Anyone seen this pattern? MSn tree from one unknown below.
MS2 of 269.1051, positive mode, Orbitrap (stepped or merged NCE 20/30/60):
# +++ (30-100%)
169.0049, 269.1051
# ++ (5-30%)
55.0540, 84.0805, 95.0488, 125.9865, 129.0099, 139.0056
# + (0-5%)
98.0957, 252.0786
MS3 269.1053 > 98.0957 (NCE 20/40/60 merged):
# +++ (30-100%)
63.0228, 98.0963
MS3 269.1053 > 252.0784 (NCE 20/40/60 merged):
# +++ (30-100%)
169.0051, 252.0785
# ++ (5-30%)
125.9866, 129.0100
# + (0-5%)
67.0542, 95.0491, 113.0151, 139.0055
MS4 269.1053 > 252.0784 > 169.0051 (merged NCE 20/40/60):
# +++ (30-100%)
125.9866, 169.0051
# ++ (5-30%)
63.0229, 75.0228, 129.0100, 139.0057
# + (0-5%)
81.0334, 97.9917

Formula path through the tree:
C13H18ClN2O2+ -(H3N)-> C13H15ClNO2+ -(C5H9N)-> C8H6ClO2+
{"adduct": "[M+H]+", "formula": "C13H17ClN2O2", "smiles": "COc1cc(Cl)ccc1C(=O)NC1CCNCC1"}
